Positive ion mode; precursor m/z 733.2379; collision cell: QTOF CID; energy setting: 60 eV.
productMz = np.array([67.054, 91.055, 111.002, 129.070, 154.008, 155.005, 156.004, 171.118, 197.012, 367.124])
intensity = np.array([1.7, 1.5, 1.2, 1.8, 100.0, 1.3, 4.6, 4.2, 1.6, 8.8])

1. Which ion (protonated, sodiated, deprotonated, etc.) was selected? [2M+H]+
2. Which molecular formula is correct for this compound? C19H18N4O2S
3. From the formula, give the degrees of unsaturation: 13
4. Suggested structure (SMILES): n1cscc1-c1nnc(C(=O)NC2CC3CC2CC3c2ccccc2)o1
